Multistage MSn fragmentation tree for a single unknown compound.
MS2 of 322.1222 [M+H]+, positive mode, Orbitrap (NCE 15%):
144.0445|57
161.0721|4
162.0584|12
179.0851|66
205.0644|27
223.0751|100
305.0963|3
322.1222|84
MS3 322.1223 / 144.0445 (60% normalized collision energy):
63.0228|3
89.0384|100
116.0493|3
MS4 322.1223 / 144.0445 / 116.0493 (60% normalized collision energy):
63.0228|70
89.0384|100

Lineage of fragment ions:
C15H20N3O3S+, minus C6H14N2O2S gives C9H6NO+, minus CO gives C8H6N+
Formula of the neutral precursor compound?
C15H19N3O3S
Translate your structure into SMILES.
NS(=O)(=O)CC1CCCN(C(=O)c2cc3ccccc3[nH]2)C1
